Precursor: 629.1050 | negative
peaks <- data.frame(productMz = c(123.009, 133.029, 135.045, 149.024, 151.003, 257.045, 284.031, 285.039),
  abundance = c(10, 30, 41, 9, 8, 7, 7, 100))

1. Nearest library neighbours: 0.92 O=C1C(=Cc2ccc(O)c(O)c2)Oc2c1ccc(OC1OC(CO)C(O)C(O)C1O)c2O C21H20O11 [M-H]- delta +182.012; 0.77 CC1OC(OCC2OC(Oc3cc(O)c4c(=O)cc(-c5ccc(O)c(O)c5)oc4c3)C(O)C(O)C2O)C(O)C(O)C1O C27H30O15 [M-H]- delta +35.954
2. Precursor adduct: [M+Cl]-
3. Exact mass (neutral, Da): 594.1373
4. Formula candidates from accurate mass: C24H30ClF3N4O4S2 (+1.2 ppm), C22H26F3N4O10P (+2.9 ppm), C30H26O13 (-2.9 ppm); 476 CHNOPSFCl formulas within 5 ppm
5. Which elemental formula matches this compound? C30H26O13
6. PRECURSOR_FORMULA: C30H26ClO13-
7. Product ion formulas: 257.045 C14H9O5-, 151.003 C7H3O4-, 149.024 C8H5O3-, 135.045 C8H7O2-, 133.029 C8H5O2-, 123.009 C6H3O3-
8. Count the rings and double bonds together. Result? 18
9. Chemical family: Flavonoid glycosides
10. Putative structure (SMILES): O=C(C=Cc1ccc(O)cc1)OCC1OC(Oc2ccc3c(=O)cc(-c4ccc(O)c(O)c4)oc3c2O)C(O)C(O)C1O
11. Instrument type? Orbitrap ID-X
12. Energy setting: NCE 60
